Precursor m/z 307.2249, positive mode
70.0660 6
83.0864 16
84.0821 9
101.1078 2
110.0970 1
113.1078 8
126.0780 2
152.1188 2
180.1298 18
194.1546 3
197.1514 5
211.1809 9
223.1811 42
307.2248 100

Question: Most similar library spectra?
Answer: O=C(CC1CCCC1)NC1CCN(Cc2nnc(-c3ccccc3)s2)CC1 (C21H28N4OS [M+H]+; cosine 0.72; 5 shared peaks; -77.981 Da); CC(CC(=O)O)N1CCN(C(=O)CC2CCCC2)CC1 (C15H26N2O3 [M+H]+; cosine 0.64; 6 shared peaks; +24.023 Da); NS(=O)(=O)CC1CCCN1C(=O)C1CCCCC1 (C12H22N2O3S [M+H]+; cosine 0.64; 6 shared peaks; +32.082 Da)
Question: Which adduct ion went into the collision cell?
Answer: [M+H]+
Question: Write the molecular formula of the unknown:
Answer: C15H26N6O
Question: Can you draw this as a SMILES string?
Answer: Cn1nnc(CN2CCC(NC(=O)C3CCCCC3)CC2)n1
Question: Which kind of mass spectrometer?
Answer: Bruker timsTOF Pro 2
Question: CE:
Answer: stepped 20/40/60 eV
